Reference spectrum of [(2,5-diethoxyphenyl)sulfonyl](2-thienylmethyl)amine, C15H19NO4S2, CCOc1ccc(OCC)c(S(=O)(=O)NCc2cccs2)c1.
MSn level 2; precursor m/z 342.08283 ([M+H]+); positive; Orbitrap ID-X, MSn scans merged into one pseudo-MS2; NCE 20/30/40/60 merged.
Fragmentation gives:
{"mass": [97.01051, 53.03851, 44.97932, 68.97926, 95.04906, 123.04393],
 "abundance": [100, 39, 17, 4, 2, 2],
 "label": ["C5H5S+", "", "", "", "", ""]}
